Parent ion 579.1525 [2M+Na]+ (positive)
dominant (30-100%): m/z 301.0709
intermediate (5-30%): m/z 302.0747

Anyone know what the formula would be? C12H11FN4O3. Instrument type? Bruker timsTOF Pro 2. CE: 20 eV. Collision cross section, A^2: 238.4.
